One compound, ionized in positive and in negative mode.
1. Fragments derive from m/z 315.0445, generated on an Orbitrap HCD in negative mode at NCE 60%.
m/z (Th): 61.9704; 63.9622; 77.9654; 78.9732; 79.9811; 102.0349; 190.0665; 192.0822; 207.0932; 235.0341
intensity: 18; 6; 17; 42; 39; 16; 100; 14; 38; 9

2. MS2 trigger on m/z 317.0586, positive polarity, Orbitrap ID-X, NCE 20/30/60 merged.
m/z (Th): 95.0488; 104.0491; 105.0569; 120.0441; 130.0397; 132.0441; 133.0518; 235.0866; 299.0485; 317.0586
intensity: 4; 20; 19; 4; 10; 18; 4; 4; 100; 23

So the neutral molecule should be 316.0518 from 315.0445 as [M-H]-; 316.0513 from 317.0586 as [M+H]+.
Q: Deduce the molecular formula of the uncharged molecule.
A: C15H12N2O4S
Q: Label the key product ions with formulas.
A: from the [M-H]- precursor, 207.0932 C14H11N2-; 192.0822 C14H10N-; 190.0665 C14H8N-; 102.0349 C7H4N-; 61.9704 NOS-
Q: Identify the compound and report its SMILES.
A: CN(C1=NS(=O)(=O)c2ccccc21)c1ccccc1C(=O)O
